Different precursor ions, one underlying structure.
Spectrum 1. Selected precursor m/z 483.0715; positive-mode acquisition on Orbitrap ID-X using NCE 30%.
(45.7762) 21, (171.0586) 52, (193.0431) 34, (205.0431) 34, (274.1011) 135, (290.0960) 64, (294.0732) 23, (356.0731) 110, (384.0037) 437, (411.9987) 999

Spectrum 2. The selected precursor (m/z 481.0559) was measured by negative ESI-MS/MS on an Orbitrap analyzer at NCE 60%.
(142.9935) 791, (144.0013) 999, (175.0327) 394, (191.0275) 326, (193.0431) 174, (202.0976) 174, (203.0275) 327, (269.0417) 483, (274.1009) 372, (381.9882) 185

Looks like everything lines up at 482.0642 from 483.0715 as [M+H]+; 482.0632 from 481.0559 as [M-H]- neutral.
Question: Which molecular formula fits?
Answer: C20H20ClFN4O3S2
Question: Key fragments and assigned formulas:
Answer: from the [M+H]+ precursor, 411.9987 C16H12ClFN3O3S2+, 384.0037 C15H12ClFN3O2S2+, 274.1011 C14H16N3OS+, 205.0431 C10H9N2OS+, 193.0431 C9H9N2OS+
Question: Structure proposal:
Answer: Cc1csc(-c2cc(S(=O)(=O)Nc3cc(F)ccc3Cl)cn2CC(=O)N2CCCC2)n1
